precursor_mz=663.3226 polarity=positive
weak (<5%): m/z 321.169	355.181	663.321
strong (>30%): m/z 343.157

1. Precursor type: [2M+Na]+
2. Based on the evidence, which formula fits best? C16H24N4OS
3. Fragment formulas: 343.157 C16H24N4NaOS+
4. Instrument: Bruker timsTOF Pro 2
5. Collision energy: 20 eV
6. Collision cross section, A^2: 240.5
